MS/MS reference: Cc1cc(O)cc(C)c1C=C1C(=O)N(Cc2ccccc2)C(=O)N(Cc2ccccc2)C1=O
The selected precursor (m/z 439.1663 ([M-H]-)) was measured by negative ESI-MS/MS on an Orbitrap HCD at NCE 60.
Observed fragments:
peak_mz = [41.9982, 130.0421, 144.0577, 145.0657, 158.0369, 170.0608, 172.0526, 173.0603, 262.1226, 333.0865];
y = [2, 3, 27, 2, 10, 2, 8, 100, 4, 3];
